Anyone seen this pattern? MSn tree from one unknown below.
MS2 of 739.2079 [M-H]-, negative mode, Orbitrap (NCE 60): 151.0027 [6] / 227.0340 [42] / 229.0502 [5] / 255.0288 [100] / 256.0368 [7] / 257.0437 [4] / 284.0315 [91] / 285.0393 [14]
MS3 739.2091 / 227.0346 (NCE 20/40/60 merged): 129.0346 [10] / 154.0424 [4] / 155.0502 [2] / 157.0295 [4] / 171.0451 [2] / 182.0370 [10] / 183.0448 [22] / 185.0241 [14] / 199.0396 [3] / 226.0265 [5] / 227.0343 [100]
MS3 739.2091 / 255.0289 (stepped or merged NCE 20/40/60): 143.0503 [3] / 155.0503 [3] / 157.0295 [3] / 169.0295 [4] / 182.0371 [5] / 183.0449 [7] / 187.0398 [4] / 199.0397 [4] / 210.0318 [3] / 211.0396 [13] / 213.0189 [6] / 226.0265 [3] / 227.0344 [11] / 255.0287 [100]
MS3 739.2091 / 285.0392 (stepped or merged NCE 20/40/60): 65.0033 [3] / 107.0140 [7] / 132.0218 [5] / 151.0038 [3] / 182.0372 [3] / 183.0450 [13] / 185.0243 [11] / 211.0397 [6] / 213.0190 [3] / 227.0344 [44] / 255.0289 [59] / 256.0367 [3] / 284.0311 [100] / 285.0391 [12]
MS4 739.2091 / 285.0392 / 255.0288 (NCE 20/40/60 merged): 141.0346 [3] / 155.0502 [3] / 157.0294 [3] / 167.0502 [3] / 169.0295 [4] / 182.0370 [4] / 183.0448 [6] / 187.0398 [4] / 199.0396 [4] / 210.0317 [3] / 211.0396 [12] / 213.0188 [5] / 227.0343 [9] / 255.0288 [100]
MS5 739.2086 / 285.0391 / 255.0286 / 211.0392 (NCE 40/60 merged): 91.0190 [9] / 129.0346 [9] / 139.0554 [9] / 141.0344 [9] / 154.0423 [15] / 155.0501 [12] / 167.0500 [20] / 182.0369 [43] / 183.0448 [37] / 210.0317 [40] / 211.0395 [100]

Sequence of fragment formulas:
C33H39O19-, minus C19H32O14 gives C14H7O5-
C33H39O19-, minus C18H30O13 gives C15H9O6-, minus CH2O gives C14H7O5-, minus CO2 gives C13H7O3-
Q: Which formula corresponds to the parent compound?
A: C33H40O19
Q: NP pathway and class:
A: Shikimates and Phenylpropanoids / Flavonoids / Flavonols
Q: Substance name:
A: Clitorin
Q: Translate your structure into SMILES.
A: CC1OC(OCC2OC(Oc3c(-c4ccc(O)cc4)oc4cc(O)cc(O)c4c3=O)C(OC3OC(C)C(O)C(O)C3O)C(O)C2O)C(O)C(O)C1O
